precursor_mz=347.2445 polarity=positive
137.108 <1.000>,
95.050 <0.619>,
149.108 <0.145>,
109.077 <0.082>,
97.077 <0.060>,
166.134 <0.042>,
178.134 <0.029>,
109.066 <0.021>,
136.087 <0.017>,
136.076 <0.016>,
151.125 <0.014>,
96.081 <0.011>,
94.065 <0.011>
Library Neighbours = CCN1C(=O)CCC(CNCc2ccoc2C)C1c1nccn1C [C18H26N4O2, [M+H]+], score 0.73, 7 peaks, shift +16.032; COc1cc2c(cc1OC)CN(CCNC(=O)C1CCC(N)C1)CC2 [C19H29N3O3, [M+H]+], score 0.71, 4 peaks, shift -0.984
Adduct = [M+H]+
Formula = C19H30N4O2
Rdbe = 7
Smiles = CC(C)c1nn(C)cc1CNCC(c1ccc(C)o1)N1CCOCC1
Name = {[1-methyl-3-(propan-2-yl)-1H-pyrazol-4-yl]methyl}[2-(5-methylfuran-2-yl)-2-(morpholin-4-yl)ethyl]amine
Instrument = Bruker timsTOF Pro 2
Collision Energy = 40 eV
Ccs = 181.3
